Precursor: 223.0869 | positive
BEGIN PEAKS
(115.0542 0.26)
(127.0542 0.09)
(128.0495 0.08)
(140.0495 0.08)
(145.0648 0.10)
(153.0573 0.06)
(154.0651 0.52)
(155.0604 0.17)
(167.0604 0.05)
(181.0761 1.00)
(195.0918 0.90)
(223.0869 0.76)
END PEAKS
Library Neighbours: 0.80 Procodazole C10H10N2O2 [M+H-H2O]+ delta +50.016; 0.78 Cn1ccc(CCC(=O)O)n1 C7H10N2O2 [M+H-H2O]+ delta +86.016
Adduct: [M+H-H2O]+
Candidate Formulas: C14H12N2O2 (+1.3 ppm), C9H15F3N2S (-2.6 ppm), C6H16N4O4S (+4.0 ppm); 9 CHNOPSFCl formulas within 5 ppm
Formula: C14H12N2O2
Fragments: 195.0918 C13H11N2+; 181.0761 C12H9N2+; 167.0604 C11H7N2+
Rdbe: 10
Np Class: Alkaloids; Tryptophan alkaloids
Groups: carboxylic acid; benzene ring; pyridine; indole
Smiles: c12ccccc1[nH]c1c(CCC(=O)O)nccc12
Name: 3-(9H-pyrido(3,4-b)indol-1-yl)propanoic acid
Main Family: Simaroubaceae
Instrument: Orbitrap ID-X, MSn scans merged into one pseudo-MS2
Collision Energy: NCE 20/40/45/60 merged
